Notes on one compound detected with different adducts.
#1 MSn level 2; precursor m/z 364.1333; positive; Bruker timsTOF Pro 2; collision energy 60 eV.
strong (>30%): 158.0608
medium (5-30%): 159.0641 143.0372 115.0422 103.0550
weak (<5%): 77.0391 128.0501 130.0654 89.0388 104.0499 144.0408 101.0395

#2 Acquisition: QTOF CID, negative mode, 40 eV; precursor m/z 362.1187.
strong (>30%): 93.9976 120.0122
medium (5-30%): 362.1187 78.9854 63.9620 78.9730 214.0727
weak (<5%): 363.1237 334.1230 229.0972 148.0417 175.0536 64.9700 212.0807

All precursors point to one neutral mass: 363.1260 from 364.1333 as [M+H]+; 363.1260 from 362.1187 as [M-H]-.
FORMULA	C17H21N3O4S
FRAGMENTS	from the [M+H]+ precursor, 158.0608 C10H8NO+, 115.0422 C8H5N+
SMILES	COc1ccc2nc(C(=O)N3CCC(NS(C)(=O)=O)CC3)ccc2c1
